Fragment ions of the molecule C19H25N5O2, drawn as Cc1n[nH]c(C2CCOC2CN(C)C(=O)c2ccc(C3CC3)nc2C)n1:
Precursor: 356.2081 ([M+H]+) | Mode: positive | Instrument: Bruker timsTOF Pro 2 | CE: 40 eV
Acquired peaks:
166.0986	51	C8H12N3O+
160.0766	999	C10H10NO+
136.0877	26	C7H10N3+
132.0815	953	C9H10N+
131.0734	48	C9H9N+
130.0658	29	C9H8N+
117.0580	293	C8H7N+
115.0550	35	C9H7+
105.0709	34
CCS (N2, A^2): 192.4
